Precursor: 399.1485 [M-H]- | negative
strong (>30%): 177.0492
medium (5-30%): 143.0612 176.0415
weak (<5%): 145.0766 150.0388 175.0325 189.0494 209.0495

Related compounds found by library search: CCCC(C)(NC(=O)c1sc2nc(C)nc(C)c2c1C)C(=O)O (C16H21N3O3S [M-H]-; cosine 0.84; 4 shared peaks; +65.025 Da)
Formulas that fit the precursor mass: C18H26F2N4S2 (-2.3 ppm), C20H24N4O3S (-2.8 ppm), C13H24N10OS2 (-4.6 ppm); 135 CHNOPSFCl formulas within 10 ppm
State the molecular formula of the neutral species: C20H24N4O3S
What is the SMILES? Cc1nc(SCC(=O)N2CC(=O)NC(=O)C23CCCCC3)c(C#N)c(C)c1C
MS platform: Bruker timsTOF Pro 2
Collision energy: 60 eV
CCS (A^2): 184.8
